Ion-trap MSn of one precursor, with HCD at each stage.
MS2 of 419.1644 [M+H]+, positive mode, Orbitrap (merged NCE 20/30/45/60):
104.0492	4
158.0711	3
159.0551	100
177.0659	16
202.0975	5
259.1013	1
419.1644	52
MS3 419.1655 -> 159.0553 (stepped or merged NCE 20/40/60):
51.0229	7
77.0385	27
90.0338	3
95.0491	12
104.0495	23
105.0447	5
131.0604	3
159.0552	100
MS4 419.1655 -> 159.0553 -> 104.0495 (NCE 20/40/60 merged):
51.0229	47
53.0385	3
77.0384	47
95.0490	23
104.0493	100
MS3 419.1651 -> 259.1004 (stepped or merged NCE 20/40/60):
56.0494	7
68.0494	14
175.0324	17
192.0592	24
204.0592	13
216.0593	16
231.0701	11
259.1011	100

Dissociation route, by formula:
C22H23N6OS+ -(C13H16N4S)-> C9H7N2O+ -(C2HNO)-> C7H6N+
C22H23N6OS+ -(C9H8N2O)-> C13H15N4S+
1. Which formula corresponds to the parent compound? C22H22N6OS
2. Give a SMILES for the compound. Cc1csc(-c2ccc(N3CCN(C(=O)c4nn(C)c5ccccc45)CC3)nc2)n1
3. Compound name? 1-METHYL-3-{4-[5-(4-METHYL-1,3-THIAZOL-2-YL)PYRIDIN-2-YL]PIPERAZINE-1-CARBONYL}-1H-INDAZOLE
